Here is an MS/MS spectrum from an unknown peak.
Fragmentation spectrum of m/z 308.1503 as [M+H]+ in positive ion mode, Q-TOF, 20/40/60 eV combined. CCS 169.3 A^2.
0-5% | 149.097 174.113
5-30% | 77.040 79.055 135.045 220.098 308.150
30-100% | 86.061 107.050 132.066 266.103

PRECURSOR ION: C16H22NO5+
FORMULA: C16H21NO5
RDBE: 7
SMILES: CC(C)Oc1ccccc1CC(=O)N1CCOC(C(=O)O)C1
